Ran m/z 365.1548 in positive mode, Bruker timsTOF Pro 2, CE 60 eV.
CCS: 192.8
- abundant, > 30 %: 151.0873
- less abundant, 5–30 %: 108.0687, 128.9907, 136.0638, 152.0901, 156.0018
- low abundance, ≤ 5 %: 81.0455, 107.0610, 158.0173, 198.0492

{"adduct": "[M+H]+", "neutral_mass": "364.1466", "precursor_ion": "C18H23ClFN4O+", "formula": "C18H22ClFN4O", "rdbe": "9", "groups": "amide; aniline nitrogen; benzene ring; pyrrolidine; pyrazole; aryl fluoride; aryl chloride", "smiles": "c1c(N2CCC(NC(=O)c3cc(C(C)C)n(C)n3)C2)ccc(Cl)c1F", "name": "N-[1-(4-chloro-3-fluorophenyl)pyrrolidin-3-yl]-1-methyl-5-(propan-2-yl)-1H-pyrazole-3-carboxamide"}
